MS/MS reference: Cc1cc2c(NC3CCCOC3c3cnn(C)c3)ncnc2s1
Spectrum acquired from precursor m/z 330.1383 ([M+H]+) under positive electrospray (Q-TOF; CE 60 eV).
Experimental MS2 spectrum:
166.044(13)
165.102(5)
149.017(20)
137.072(12)
123.056(5)
122.006(3)
121.076(3)
109.076(17)
109.040(5)
105.045(3)
95.061(100)
94.065(3)
83.060(4)
82.065(5)
80.050(3)
68.049(4)
CCS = 178.9
